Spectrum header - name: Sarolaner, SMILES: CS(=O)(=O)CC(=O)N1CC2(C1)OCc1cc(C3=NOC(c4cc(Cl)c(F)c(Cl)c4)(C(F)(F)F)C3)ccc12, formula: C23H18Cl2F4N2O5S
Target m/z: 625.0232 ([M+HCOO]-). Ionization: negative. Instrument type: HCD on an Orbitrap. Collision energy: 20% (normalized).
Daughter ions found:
579.016 100, 148.007 12, 509.012 5
